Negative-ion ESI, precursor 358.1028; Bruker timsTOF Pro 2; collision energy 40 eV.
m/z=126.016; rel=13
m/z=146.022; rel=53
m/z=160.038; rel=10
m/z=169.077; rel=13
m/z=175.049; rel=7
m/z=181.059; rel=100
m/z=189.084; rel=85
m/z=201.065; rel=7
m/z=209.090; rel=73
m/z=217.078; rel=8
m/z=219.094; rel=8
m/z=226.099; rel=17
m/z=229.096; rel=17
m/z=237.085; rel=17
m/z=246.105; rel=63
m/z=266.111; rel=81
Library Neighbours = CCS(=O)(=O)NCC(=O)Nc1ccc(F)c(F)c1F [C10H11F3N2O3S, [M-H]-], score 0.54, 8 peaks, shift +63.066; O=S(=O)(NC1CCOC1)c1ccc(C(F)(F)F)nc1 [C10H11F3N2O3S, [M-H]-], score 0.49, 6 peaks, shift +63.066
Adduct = [M-H]-
Neutral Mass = 359.1093
Formula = C15H16F3N3O4
Smiles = CNC(=O)C1CCC(C(=O)O)N(C(=O)c2ccc(C(F)(F)F)cn2)C1
